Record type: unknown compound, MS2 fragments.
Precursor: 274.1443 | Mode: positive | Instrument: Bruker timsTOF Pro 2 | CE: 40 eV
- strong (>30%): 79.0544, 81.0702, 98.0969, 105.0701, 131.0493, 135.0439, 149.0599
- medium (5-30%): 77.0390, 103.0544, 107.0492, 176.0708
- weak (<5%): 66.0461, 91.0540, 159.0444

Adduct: [M+H]+
Neutral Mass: 273.1365
Precursor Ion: C16H20NO3+
Fragments: 149.0599 C9H9O2+, 135.0439 C8H7O2+, 131.0493 C9H7O+, 105.0701 C8H9+, 103.0544 C8H7+, 98.0969 C6H12N+, 81.0702 C6H9+, 79.0544 C6H7+
Diagnostic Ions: 91.0540 = benzyl/tropylium; 77.0390 = phenyl
Formula: C16H19NO3
Rdbe: 8
Groups: carboxylic acid; amide; benzene ring
Smiles: O=C(CCc1ccc(C(=O)O)cc1)NCC1CC=CC1
